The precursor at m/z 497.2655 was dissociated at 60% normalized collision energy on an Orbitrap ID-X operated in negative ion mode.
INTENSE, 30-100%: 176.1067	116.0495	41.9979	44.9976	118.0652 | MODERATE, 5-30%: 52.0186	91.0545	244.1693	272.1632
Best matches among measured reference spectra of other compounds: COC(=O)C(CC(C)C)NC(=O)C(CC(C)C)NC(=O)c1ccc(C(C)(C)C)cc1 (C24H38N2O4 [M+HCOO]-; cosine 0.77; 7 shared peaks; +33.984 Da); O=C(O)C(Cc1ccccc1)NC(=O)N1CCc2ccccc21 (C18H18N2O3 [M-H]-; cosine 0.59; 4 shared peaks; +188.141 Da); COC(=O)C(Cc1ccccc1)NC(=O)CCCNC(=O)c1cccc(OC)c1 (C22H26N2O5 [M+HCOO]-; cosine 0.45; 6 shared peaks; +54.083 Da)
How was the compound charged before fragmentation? [M+HCOO]-
Top-ranked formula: C27H36N2O4
Proposed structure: COC(=O)C(Cc1ccccc1)NC(=O)C(CC(C)C)NC(=O)c1ccc(C(C)(C)C)cc1
